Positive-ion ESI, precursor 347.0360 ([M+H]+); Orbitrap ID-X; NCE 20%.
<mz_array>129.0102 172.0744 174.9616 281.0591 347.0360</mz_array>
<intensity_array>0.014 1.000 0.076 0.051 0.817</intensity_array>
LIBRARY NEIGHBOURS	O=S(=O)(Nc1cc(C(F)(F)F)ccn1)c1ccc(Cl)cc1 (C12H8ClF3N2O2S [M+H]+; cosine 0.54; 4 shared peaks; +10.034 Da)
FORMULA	C15H11ClN4O2S
FRAGMENTS	174.9616 C6H4ClO2S+, 172.0744 C9H8N4+
GROUPS	sulfonamide; benzene ring; pyridine; pyrimidine; aryl chloride
SMILES	O=S(=O)(Nc1ccc(-c2cncnc2)cn1)c1cccc(Cl)c1
